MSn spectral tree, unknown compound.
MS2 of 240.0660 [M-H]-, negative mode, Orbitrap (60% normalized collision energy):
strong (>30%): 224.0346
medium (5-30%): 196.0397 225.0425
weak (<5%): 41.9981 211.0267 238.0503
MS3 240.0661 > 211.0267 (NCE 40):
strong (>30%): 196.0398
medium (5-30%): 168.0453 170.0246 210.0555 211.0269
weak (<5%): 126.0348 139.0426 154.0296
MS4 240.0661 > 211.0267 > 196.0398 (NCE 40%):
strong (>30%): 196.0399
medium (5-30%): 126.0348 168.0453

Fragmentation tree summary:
C14H10NO3- -(C2H5)-> C12H5NO3-
What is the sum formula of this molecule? C14H11NO3. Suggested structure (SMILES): CC1(C)C(=O)NC2=C1C(=O)C(=O)c1ccccc12.
